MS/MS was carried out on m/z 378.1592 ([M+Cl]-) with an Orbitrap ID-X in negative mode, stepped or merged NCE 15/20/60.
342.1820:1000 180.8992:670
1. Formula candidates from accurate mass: C19H25N3O3 (+0.6 ppm), C12H31ClN5O2P (-1.7 ppm), C16H32ClF2NS (-4.1 ppm), C18H30ClNO3 (-4.7 ppm); 20 CHNOPSFCl formulas within 5 ppm
2. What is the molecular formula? C19H25N3O3
3. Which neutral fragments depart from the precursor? ClH (hydrogen chloride) to 342.1820
4. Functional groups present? ester; ketone; methoxy; pyrazole
5. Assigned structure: COC(=O)C1=C(C)NC2=C(C(=O)CC(C)(C)C2)C1c1cnn(C)c1C
